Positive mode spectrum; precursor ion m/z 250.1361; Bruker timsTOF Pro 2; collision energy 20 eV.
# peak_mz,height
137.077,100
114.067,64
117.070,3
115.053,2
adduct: [M+H]+
candidate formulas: C15H20ClN (+1.6 ppm), C11H21FNO2P (-2.3 ppm), C13H16FN3O (+4.3 ppm), C16H15N3 (+8.9 ppm), C8H16F5N3 (+9.6 ppm); 9 CHNOPSFCl formulas within 10 ppm
formula: C13H16FN3O
smiles: OCCc1cn(C(C)c2ccc(F)cc2C)nn1
